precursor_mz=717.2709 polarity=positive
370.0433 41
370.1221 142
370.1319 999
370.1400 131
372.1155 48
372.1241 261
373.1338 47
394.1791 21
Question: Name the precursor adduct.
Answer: [2M+Na]+
Question: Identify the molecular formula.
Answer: C18H22ClN3O2
Question: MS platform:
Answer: Bruker timsTOF Pro 2
Question: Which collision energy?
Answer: 20 eV
Question: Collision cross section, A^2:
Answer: 251.6
